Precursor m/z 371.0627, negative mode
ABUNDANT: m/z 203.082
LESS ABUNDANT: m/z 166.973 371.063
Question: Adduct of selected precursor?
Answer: [M-H]-
Question: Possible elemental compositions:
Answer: C19H17ClN2O2S (+0.1 ppm), C14H18Cl2N6S (+2.4 ppm), C11H20F4O5S2 (+3.1 ppm); 88 CHNOPSFCl formulas within 5 ppm
Question: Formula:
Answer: C19H17ClN2O2S
Question: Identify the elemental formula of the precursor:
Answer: C19H16ClN2O2S-
Question: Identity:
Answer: 3-chloro-N-{3-[(isopropylamino)carbonyl]phenyl}-1-benzothiophene-2-carboxamide
Question: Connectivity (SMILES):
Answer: CC(C)NC(=O)c1cccc(NC(=O)c2sc3ccccc3c2Cl)c1
Question: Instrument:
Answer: Orbitrap ID-X
Question: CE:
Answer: NCE 15
